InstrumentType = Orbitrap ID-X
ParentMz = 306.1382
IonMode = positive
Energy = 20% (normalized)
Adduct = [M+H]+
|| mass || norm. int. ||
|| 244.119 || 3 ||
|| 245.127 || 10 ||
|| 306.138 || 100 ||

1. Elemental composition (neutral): C14H19N5OS
2. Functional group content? methoxy, aniline nitrogen, thioether, benzene ring
3. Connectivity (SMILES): CCSC(C)c1nc(N)nc(Nc2ccccc2OC)n1
4. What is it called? 6-[1-(ethylsulfanyl)ethyl]-N-(2-methoxyphenyl)-1,3,5-triazine-2,4-diamine
